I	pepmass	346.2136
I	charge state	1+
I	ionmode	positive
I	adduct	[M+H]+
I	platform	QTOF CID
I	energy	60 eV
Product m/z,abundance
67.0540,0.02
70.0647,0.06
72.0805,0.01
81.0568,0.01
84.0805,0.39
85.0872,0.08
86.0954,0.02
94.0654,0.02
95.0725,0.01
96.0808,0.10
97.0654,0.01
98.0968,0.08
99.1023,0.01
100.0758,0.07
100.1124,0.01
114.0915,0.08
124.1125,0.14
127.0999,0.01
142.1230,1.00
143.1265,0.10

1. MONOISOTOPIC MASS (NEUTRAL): 345.2052
2. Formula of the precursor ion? C19H28N3O3+
3. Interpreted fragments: 142.1230 C8H16NO+; 124.1125 C8H14N+; 84.0805 C5H10N+
4. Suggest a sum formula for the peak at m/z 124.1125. C8H14N+
5. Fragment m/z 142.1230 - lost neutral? C11H12N2O2
6. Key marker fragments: 100.0758 = methylene-morpholinium, 70.0647 = pyrrolinium (proline/pyrrolidine immonium)
7. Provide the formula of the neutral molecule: C19H27N3O3
8. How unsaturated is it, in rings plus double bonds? 8
9. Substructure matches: amide; lactam; tertiary amine; benzene ring; morpholine
10. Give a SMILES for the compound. CC1CN(C(C)C(=O)Nc2ccccc2N2CCCC2=O)CC(C)O1
